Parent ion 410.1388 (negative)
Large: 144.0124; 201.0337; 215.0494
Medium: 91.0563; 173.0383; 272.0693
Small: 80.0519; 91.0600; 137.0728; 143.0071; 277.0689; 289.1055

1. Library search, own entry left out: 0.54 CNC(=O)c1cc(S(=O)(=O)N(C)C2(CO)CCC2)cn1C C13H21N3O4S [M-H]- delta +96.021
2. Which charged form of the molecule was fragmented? [M+HCOO]-
3. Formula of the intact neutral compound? C17H23N3O4S
4. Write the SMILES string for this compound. CNC(=O)c1cc(S(=O)(=O)N(C)CC(O)Cc2ccccc2)cn1C
5. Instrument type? Bruker timsTOF Pro 2
6. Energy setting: 40 eV
7. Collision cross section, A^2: 189.0
